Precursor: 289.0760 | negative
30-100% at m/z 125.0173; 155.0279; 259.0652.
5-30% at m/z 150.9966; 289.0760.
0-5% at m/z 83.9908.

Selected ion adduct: [M-H]-. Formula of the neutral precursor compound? C13H14N4O2S. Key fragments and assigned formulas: 259.0652 C12H11N4OS-; 155.0279 C6H7N2OS-; 125.0173 C5H5N2S-. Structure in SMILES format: n1c(NC(=O)NCc2cccnc2)sc2c1CCOC2. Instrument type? Orbitrap ID-X. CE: 20% (normalized).
